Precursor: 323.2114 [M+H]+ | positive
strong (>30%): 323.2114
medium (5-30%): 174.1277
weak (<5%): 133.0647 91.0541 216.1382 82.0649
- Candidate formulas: C11H24F2N8O (0.0 ppm), C21H26N2O (-1.2 ppm), C13H28ClFN6 (-2.1 ppm); 7 CHNOPSFCl formulas within 5 ppm
- what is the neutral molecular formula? C21H26N2O
- Identify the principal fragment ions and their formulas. 174.1277 C12H16N+, 133.0647 C9H9O+
- What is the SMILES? Cc1cc(C)cc(C(=O)NC2CCN(Cc3ccccc3)CC2)c1
- Which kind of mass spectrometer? Orbitrap ID-X
- Energy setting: NCE 20
